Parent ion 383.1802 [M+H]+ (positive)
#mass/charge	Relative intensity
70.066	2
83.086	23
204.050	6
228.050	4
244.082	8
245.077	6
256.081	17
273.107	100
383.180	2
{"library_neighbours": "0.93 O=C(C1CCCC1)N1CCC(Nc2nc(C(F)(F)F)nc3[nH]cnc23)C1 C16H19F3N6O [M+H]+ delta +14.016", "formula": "C17H21F3N6O", "diagnostic_ions": "70.066 = pyrrolinium (proline/pyrrolidine immonium)", "smiles": "O=C(C1CCCCC1)N1CCC(Nc2nc(C(F)(F)F)nc3[nH]cnc23)C1", "instrument": "Bruker timsTOF Pro 2", "collision_energy": "40 eV", "ccs": "183.6"}
